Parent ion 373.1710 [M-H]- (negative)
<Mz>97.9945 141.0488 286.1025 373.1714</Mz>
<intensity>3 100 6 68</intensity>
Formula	C19H26N4O2S
Groups	tertiary amine; urea; benzene ring; morpholine; thiazole
Smiles	CC(C)c1cnc(NC(=O)NC(CN2CCOCC2)c2ccccc2)s1
Instrument	Bruker timsTOF Pro 2
Collision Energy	20 eV
Ccs	200.5
